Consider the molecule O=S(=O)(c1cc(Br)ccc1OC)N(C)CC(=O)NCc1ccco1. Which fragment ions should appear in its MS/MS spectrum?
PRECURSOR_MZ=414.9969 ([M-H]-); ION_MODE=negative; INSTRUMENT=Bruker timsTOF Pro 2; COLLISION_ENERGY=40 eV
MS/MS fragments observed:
#ProductMz|Rel. Int.|ion
78.9185|100.0|Br-
134.0234|2.5|C7H4NO2-
154.9477|11.4|
154.9502|12.2|C6H4Br-
170.9424|6.5|
170.9453|20.6|C6H4BrO-
170.9488|3.2|
184.9583|3.8|
211.9346|6.3|
234.9048|5.8|
234.9078|4.5|C6H4BrO3S-
236.9033|7.6|
271.0071|14.0|
CCS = 179.8
